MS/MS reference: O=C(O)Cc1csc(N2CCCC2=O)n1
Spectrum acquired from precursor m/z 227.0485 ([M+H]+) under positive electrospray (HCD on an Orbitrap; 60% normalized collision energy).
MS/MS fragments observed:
big peaks, > 30 %	70.995,120.068,137.071,153.048 [C7H9N2S+],181.043 [C8H9N2OS+]
mid-size peaks, 5–30 %	41.038 [C3H5+],44.979,69.033 [C4H5O+],83.060,84.068,108.068,109.076,119.060,121.076,126.037,136.021 [C7H6NS+],148.063
small peaks, ≤ 5 %	80.049,93.057,125.016 [C5H5N2S+]
